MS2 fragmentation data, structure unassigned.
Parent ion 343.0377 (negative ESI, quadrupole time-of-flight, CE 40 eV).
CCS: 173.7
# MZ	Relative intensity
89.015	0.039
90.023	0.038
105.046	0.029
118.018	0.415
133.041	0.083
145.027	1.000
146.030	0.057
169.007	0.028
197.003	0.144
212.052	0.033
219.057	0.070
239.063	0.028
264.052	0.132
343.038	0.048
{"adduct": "[M-H]-", "formula": "C14H11F3N2O3S", "name": "N-(6-methanesulfonylpyridin-3-yl)-2-(trifluoromethyl)benzamide", "smiles": "CS(=O)(=O)c1ccc(NC(=O)c2ccccc2C(F)(F)F)cn1"}
